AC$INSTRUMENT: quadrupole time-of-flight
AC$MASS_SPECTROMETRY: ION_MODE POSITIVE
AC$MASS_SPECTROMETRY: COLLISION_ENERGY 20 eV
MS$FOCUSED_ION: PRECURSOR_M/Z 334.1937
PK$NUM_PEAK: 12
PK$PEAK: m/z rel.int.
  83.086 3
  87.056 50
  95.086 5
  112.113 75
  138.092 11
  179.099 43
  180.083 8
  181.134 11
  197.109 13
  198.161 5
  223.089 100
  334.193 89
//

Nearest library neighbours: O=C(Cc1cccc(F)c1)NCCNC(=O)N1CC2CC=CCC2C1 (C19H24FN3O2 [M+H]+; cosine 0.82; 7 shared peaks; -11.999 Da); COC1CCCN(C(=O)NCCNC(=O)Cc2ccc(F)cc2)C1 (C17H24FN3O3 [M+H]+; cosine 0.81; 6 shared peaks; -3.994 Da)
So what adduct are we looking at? [M+H]+
Which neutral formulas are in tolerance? C11H24FN9S (+1.4 ppm), C10H23N9O4 (-2.6 ppm), C18H24FN3O2 (+3.5 ppm), C13H25ClFN7 (+6.1 ppm), C15H25F6N (-8.1 ppm); 27 CHNOPSFCl formulas within 10 ppm
Elemental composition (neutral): C18H24FN3O2
Give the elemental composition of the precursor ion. C18H25FN3O2+
Main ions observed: 223.089 C11H12FN2O2+; 112.113 C7H14N+; 87.056 C3H7N2O+
Substructures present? amide, urea, benzene ring, piperidine, pyrrolidine, aryl fluoride
Structure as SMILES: CC1(C)C2CN(C(=O)NCCNC(=O)Cc3cccc(F)c3)CC21
